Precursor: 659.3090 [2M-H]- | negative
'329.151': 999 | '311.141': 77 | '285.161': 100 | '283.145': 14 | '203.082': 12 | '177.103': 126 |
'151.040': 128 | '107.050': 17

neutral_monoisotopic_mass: 330.1580. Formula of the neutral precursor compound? C18H22N2O4. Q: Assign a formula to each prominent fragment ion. 329.151 C18H21N2O4-; 311.141 C18H19N2O3-; 285.161 C17H21N2O2-; 177.103 C10H13N2O-; 151.040 C8H7O3-. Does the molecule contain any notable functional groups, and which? carboxylic acid; amide; benzene ring. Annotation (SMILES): CC(=O)Nc1c(C)ccc(NC(=O)C2CC=CCC2C(=O)O)c1C. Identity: 6-[(3-acetamido-2,4-dimethylphenyl)carbamoyl]cyclohex-3-ene-1-carboxylic acid. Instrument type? Bruker timsTOF Pro 2. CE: stepped 20/40/60 eV. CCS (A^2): 239.5.
